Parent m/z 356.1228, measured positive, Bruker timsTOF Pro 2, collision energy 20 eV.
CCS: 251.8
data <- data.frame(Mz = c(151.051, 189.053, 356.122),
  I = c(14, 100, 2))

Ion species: [M+H]+
Molecular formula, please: C16H16F3N3O3
Which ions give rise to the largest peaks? 189.053 C9H8F3O+, 151.051 C7H7N2O2+
Which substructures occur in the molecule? amide; methoxy; benzene ring; pyrazole; aryl fluoride
Any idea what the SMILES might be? COc1ccc(C(NC(=O)c2cc3n(n2)CCCO3)C(F)F)cc1F
